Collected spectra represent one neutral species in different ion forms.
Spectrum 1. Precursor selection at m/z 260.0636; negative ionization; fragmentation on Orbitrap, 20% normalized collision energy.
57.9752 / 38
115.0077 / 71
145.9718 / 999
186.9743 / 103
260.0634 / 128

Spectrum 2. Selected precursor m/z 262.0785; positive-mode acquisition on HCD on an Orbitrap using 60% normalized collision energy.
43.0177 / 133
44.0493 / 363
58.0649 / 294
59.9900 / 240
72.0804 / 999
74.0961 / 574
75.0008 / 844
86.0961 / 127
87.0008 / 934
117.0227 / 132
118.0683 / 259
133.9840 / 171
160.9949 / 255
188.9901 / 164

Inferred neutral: 261.0709 from 260.0636 as [M-H]-; 261.0712 from 262.0785 as [M+H]+
{"formula": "C8H15N5OS2", "fragments": "from the [M-H]- precursor, 186.9743 C4H3N4OS2-, 145.9718 C2H2N4S2-, 115.0077 C2H3N4S-", "smiles": "CCN(CC)C(=O)CSc1n[nH]c(=S)n1N"}
